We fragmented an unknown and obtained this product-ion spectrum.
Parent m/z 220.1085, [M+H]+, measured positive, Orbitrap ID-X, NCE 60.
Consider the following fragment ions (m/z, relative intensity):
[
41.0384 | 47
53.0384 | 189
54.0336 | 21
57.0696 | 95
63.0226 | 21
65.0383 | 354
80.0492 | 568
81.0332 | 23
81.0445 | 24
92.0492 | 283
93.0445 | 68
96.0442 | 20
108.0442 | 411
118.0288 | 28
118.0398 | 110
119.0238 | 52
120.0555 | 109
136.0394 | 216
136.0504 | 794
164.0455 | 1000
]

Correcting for [M+H]+, the parent compound comes out at 220.1085 - 1.0073 = 219.1012 Da.
Only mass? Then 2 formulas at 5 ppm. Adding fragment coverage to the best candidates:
C11H13N3O2 +2.0 ppm, 100%
C8H14FN3O3 -3.2 ppm, 30%
Result: C11H13N3O2 explains the most MS/MS signal at +2.0 ppm, RDBE 7.
Diagnostic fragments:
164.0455 C7H6N3O2+, loss of butene (C4H8)
136.0504 C6H6N3O+, loss of C5H8O
120.0555 C6H6N3+, loss of C5H8O2
118.0398 C6H4N3+, loss of C5H10O2
57.0696 C4H9+, loss of C7H5N3O2; butyl cation
41.0384 C3H5+, loss of C8H9N3O2
Fragment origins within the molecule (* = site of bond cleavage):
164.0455 *n1ncc2cc(C(=O)O)cnc21
120.0555 *c1cnc2c(cnn2*)c1
118.0398 *c1cnc2c(cnn2*)c1
57.0696 *CC(C)C
Compound: CC(C)Cn1ncc2cc(C(=O)O)cnc21; Formula: C11H13N3O2
Heads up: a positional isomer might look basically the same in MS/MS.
